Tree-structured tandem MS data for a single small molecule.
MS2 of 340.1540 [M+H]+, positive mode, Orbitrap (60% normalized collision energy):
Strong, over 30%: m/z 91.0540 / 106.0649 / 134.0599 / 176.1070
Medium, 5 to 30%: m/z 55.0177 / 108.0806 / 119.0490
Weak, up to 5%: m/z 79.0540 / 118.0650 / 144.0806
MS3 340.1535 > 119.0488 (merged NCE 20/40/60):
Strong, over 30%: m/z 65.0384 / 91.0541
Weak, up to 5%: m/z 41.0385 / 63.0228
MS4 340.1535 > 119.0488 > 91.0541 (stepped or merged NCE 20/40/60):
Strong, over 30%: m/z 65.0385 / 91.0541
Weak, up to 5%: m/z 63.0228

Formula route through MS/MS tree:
C20H22NO4+ -(C12H15NO3)-> C8H7O+ -(CO)-> C7H7+
- Formula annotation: C20H21NO4
- Deduced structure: Cc1ccc(NC(=O)CCCC(=O)OCC(=O)c2ccccc2)cc1
